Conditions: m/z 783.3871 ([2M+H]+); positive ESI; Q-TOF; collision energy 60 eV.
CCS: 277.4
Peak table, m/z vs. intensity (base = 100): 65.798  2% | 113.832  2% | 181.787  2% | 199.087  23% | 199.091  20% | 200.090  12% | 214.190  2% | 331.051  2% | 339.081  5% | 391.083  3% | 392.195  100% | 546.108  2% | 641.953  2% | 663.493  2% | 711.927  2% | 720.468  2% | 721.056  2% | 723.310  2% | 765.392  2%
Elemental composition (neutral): C23H25N3O3. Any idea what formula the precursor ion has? C46H51N6O6+. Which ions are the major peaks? 392.195 C23H26N3O3+; 199.087 C12H11N2O+. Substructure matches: amide; methoxy; benzene ring; pyrazole. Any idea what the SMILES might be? COc1cc2c(cc1OC)CN(C(=O)c1c(C)nn(-c3ccccc3)c1C)CC2.
